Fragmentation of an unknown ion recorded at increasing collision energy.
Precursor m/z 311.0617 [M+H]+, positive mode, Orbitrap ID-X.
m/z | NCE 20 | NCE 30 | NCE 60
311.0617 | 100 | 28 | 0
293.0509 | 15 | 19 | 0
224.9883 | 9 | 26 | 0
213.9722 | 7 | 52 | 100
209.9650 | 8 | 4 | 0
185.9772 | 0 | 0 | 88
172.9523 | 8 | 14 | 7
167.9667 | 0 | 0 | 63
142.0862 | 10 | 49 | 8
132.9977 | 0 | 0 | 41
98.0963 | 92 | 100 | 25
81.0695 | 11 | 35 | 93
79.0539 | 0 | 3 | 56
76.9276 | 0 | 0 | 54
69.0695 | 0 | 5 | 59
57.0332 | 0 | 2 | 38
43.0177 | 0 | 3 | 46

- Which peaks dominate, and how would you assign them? 293.0509 C14H14ClN2OS+, 224.9883 C9H6ClN2OS+, 167.9667 C7H3ClNS+, 142.0862 C7H12NO2+, 132.9977 C7H3NS+, 98.0963 C6H12N+, 81.0695 C6H9+, 79.0539 C6H7+
- Which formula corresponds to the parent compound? C14H15ClN2O2S
- Proposed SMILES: O=C(c1nc2cc(Cl)ccc2s1)N1CCC(CO)CC1
